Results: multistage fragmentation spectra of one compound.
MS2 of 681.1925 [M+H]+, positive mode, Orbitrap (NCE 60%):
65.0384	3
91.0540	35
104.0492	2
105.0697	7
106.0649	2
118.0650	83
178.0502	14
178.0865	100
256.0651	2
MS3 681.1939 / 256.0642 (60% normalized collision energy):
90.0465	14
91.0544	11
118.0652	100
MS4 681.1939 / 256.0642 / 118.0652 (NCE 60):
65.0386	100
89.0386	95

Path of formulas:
C34H37N2O9S2+, minus C23H23NO5S gives C11H14NO4S+, minus C3H6O4S gives C8H8N+
FORMULA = C34H36N2O9S2
NAME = PTP1B-IN-2
SMILES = COC(=O)CN(c1ccc(CN(c2ccc(OCc3ccc(C)cc3)c(C(=O)OC)c2)S(=O)(=O)Cc2ccccc2)cc1)S(C)(=O)=O
